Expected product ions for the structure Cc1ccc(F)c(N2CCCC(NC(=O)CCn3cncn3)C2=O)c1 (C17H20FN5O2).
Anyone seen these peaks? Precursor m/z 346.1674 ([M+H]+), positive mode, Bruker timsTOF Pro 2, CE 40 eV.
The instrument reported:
mass=178.104, height=100.0
mass=138.072, height=33.1
mass=124.051, height=23.2
mass=206.098, height=14.3
mass=70.040, height=10.1
mass=223.125, height=8.4
mass=259.125, height=7.6
mass=205.114, height=5.7
mass=136.057, height=5.0
mass=70.065, height=4.1
mass=235.124, height=3.0
mass=231.129, height=2.6
mass=176.088, height=2.1
Ion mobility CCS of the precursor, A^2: 174.1
